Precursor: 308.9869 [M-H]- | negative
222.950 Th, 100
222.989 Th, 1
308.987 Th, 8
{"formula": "C12H11BrN2O3", "precursor_ion": "C12H10BrN2O3-", "name": "3-(6-Bromo-4-oxoquinazolin-3(4H)-yl)-2-methylpropanoic acid", "smiles": "CC(Cn1cnc2ccc(Br)cc2c1=O)C(=O)O", "instrument": "Orbitrap ID-X", "collision_energy": "NCE 15%"}
